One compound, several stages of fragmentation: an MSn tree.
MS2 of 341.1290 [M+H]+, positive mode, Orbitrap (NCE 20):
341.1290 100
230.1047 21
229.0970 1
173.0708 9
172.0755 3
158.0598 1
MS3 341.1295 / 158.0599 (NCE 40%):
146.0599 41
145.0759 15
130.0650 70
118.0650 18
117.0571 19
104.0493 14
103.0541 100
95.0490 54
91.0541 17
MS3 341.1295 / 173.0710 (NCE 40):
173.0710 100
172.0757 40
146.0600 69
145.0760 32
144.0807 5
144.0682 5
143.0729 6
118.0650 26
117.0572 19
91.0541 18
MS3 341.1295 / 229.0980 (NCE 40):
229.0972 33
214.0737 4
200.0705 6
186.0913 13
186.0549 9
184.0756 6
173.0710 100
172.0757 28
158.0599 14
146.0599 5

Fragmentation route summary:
C19H18FN2O3+, minus C9H10FNO2 gives C10H8NO+
C19H18FN2O3+, minus C9H9FO2 gives C10H9N2O+
formula: C19H17FN2O3
smiles: CC(Oc1ccccc1F)C(=O)NCc1cncc(-c2ccco2)c1
